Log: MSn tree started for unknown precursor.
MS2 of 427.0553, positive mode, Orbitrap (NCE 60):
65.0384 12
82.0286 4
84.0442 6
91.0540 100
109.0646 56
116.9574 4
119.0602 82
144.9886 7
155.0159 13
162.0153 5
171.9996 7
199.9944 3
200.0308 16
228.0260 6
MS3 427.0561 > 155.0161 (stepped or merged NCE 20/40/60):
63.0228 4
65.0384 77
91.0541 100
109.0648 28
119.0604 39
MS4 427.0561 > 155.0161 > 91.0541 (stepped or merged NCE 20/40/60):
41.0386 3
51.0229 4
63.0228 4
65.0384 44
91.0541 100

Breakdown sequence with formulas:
C16H19N4O4S3+ -(C9H12N4O2S2)-> C7H7O2S+ -(O2S)-> C7H7+
{"adduct": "[M+H]+", "formula": "C16H18N4O4S3", "smiles": "CCSc1nnc(NC(=O)C2CCC(=O)N2S(=O)(=O)c2ccc(C)cc2)s1", "name": "N-[5-(ETHYLSULFANYL)-1,3,4-THIADIAZOL-2-YL]-1-(4-METHYLBENZENESULFONYL)-5-OXOPYRROLIDINE-2-CARBOXAMIDE"}
